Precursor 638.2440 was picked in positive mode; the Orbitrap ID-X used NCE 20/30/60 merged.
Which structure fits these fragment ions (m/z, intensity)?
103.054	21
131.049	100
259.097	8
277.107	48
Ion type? [M+NH4]+
So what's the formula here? C30H36O14
Structure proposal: CC1=CC(=O)C2(OC3OC(C)C(O)C(O)C3OC(=O)C=Cc3ccccc3)C=COC(OC3OC(CO)C(O)C(O)C3O)C12
